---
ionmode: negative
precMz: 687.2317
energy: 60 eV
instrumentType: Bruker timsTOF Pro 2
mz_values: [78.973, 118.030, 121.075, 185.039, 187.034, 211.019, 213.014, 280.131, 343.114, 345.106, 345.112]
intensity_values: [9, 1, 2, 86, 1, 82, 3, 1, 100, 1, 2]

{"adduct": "[2M-H]-", "neutral_mass": "344.1195", "fragments": "185.039 C7H9N2O2S-, 78.973 HNO2S-", "formula": "C18H20N2O3S", "rdbe": "10", "smiles": "NS(=O)(=O)Cc1cccc(NC(=O)C2CCCc3ccccc32)c1", "name": "N-[3-(sulfamoylmethyl)phenyl]-1,2,3,4-tetrahydronaphthalene-1-carboxamide"}
